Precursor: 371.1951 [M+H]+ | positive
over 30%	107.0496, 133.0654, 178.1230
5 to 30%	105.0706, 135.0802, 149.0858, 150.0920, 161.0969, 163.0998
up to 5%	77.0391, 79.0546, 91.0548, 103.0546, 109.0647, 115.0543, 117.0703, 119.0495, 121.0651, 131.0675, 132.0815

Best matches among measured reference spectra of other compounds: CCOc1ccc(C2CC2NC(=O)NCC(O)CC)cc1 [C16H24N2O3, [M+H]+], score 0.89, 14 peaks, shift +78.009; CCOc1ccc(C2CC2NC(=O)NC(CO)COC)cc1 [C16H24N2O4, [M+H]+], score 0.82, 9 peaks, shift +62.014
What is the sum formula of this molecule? C19H25F3N2O2
Any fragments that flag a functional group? 77.0391 = phenyl
Structure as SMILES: CCOc1ccc(C2CC2NC(=O)NC2CCC(C(F)(F)F)CC2)cc1
Instrument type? Bruker timsTOF Pro 2
Collision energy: 40 eV
CCS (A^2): 206.9
